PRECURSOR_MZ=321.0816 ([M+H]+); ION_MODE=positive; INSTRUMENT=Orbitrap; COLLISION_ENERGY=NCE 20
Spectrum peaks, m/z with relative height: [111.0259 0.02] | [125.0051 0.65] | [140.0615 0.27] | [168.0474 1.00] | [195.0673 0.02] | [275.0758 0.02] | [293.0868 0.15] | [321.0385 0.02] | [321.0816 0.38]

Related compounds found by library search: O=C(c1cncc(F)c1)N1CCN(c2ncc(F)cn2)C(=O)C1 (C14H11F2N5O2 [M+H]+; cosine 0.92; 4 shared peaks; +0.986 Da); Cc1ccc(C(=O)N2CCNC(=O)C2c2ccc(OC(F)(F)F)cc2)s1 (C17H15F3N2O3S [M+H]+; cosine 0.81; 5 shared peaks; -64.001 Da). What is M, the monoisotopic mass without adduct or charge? 320.0743. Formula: C14H13FN4O2S. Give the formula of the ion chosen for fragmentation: C14H14FN4O2S+. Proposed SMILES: Cc1csc(C(=O)N2CCN(c3ncc(F)cn3)C(=O)C2)c1.
